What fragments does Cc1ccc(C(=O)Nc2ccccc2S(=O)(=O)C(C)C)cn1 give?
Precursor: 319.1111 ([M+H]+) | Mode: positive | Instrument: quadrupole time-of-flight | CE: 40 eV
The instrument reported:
[211.0873] 100 C13H11N2O+, [259.0543] 30 C13H11N2O2S+, [93.0577] 24 C6H7N+, [120.0450] 13 C7H6NO+, [92.0500] 9 C6H6N+, [109.0529] 4, [141.0248] 4 C6H7NOS+, [136.0398] 3, [183.0921] 2 C12H11N2+
Collision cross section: 177.0
